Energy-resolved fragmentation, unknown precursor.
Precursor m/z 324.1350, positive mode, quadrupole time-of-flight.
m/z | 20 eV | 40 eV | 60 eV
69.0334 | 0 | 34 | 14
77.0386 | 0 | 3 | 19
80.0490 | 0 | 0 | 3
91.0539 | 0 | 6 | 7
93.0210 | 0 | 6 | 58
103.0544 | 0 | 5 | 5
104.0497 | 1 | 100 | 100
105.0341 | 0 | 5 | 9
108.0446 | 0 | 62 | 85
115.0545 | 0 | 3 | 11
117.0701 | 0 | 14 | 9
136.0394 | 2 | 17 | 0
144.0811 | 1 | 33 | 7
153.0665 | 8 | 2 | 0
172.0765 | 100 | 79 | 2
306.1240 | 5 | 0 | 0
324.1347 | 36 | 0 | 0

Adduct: [M+H]+
Fragments: 172.0765 C11H10NO+, 144.0811 C10H10N+, 136.0394 C7H6NO2+, 108.0446 C6H6NO+, 93.0210 C5H3NO+, 77.0386 C6H5+
Formula: C18H17N3O3
Smiles: COc1cccc(C(=O)NCCc2coc(-c3ccccc3)n2)n1
Name: 6-methoxy-N-[2-(2-phenyl-1,3-oxazol-4-yl)ethyl]pyridine-2-carboxamide
